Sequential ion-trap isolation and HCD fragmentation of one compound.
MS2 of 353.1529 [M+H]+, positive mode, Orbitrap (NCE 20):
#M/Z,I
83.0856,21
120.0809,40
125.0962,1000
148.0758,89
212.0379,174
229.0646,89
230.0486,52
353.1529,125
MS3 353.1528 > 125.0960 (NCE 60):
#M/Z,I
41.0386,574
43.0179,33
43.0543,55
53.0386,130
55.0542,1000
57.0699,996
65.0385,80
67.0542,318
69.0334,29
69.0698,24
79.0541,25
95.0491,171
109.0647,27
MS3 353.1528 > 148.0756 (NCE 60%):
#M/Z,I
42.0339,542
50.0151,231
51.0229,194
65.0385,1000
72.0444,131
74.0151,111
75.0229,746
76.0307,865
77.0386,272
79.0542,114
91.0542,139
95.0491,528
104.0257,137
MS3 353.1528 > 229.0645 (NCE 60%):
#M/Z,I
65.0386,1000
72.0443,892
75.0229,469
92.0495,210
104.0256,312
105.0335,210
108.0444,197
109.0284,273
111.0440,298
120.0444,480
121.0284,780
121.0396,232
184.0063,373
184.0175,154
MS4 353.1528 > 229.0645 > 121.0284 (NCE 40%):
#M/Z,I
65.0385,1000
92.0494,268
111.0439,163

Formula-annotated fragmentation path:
C17H25N2O4S+ -(C9H12N2O3S)-> C8H13O+
C17H25N2O4S+ -(C8H15NO3S)-> C9H10NO+
1. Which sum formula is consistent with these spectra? C17H24N2O4S
2. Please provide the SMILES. CN(C)C(=O)c1ccc(S(=O)(=O)NC(=O)C2C(C)(C)C2(C)C)cc1
